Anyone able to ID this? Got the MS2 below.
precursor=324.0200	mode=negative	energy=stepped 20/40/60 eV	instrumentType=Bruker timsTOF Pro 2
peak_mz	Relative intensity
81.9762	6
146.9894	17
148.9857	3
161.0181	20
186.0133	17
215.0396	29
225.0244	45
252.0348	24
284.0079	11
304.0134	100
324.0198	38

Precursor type [M-H]-; M(neutral) = 324.0200 + 1.0073 = 325.0273 Da.
A 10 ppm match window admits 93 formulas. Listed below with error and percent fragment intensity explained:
C7H12F4N3O3PS -0.1 ppm, 89%
C12H9F2N5S2 +1.6 ppm, 90%
C11H11ClF3N3OS +2.9 ppm, 86%
C12H9F2N5S2 is favoured by the fragmentation data (+1.6 ppm; RDBE 10).
Subformula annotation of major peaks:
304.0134 C12H7FN5S2-, loss of hydrogen fluoride (FH)
284.0079 C12H6N5S2-, loss of F2H2
161.0181 C8H5N2S-, loss of C4H3F2N3S
81.9762 C3NS-, loss of C9H8F2N4S
Correct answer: FC(F)c1nnc(NCc2csc(-c3ccccn3)n2)s1 with formula C12H9F2N5S2
